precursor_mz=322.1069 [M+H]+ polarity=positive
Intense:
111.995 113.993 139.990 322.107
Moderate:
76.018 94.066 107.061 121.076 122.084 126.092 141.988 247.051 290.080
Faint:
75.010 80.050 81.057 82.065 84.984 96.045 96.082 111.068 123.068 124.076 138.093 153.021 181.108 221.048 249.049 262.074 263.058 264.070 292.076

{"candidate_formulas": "C9H13F2N7O4 (-0.3 ppm), C11H19N3O6S (+0.5 ppm), C14H16ClN5O2 (+1.2 ppm), C14H24ClNOS2 (+2.6 ppm), C15H11N7O2 (+6.9 ppm); 62 CHNOPSFCl formulas within 10 ppm", "formula": "C14H16ClN5O2", "neutral_losses": "CH4O (methanol) to 290.080", "groups": "amide, methoxy, pyridine, pyrrolidine, aryl chloride", "smiles": "COC1CN(C(=O)c2cncc(Cl)c2)CC1c1cn(C)nn1", "name": "3-chloro-5-[(3S,4S)-3-methoxy-4-(1-methyl-1H-1,2,3-triazol-4-yl)pyrrolidine-1-carbonyl]pyridine", "instrument": "Bruker timsTOF Pro 2", "collision_energy": "stepped 20/40/60 eV", "ccs": "174.6"}
